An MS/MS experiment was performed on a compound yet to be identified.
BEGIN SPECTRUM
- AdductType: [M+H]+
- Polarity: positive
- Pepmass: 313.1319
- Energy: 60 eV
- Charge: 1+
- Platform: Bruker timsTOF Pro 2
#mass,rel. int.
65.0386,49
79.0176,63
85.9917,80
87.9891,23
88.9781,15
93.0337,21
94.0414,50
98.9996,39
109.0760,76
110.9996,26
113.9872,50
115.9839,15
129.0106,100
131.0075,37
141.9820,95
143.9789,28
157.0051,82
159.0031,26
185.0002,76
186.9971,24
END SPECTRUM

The [M+H]+ assignment implies a neutral mass of 313.1319 - 1.0073 = 312.1246 Da.
Note: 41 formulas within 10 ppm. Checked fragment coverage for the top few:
C15H21ClN2O3 +1.8 ppm, 84%
C14H21N2O4P +2.3 ppm, 84%
C9H22ClN6O2P +5.1 ppm, 73%
C9H16N10OS +5.4 ppm, 71%
C9H19F2N6O2P -9.3 ppm, 69%
No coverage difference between C15H21ClN2O3 and C14H21N2O4P was observed; formula = C15H21ClN2O3 (+1.8 ppm, RDBE 6).
Interpretation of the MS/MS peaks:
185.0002 C8H6ClO3+, loss of C7H16N2
157.0051 C7H6ClO2+, loss of C8H16N2O
129.0106 C6H6ClO+, loss of C9H16N2O2
110.9996 C6H4Cl+, loss of C9H18N2O3
109.0760 C6H9N2+, loss of C9H13ClO3
93.0337 C6H5O+, loss of C9H17ClN2O2
79.0176 C5H3O+, loss of C10H19ClN2O2
65.0386 C5H5+, loss of C10H17ClN2O3
Identification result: 1-[1-(3-chloro-4-ethoxy-5-methoxybenzoyl)pyrrolidin-3-yl]methanamine (C15H21ClN2O3) with SMILES C(C)Oc1c(Cl)cc(C(=O)N2CCC(CN)C2)cc1OC.
